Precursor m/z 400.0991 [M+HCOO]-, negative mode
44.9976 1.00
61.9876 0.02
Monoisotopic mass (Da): 355.1009
Which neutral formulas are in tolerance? C17H22ClNO3S (0.0 ppm), C18H15ClFN5 (+2.5 ppm), C17H20Cl2FN3 (-2.6 ppm), C11H23ClN5O2PS (+2.9 ppm), C18H14F5NO (+3.8 ppm); 44 CHNOPSFCl formulas within 5 ppm
Provide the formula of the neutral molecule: C17H22ClNO3S
From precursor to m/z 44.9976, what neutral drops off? C17H22ClNO3S
Name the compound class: Benzene and substituted derivatives / Benzoic acids and derivatives
Compound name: methyl 5-(4-benzamido-3-chlorothiolan-2-yl)pentanoate
Predicted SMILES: COC(=O)CCCCC1SCC(NC(=O)c2ccccc2)C1Cl
Instrument: Orbitrap ID-X
Collision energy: NCE 15/20/60 merged
